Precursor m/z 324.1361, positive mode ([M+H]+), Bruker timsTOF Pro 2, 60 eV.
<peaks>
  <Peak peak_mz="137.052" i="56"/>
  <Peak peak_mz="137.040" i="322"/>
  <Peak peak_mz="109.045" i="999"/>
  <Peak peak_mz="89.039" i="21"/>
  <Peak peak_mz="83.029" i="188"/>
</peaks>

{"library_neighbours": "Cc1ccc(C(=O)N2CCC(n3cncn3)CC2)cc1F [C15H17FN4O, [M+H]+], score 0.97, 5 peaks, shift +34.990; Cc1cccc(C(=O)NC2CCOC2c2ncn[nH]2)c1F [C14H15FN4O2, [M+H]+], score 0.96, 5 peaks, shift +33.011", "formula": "C15H18FN3O4", "fragments": "137.040 C8H6FO+, 109.045 C7H6F+", "diagnostic_ions": "109.045 = fluorobenzyl", "groups": "amide; methoxy; benzene ring; pyrrolidine; aryl fluoride", "smiles": "COC1CN(C(=O)c2ccc(F)c(C)c2)CC1NC(=O)C(N)=O"}
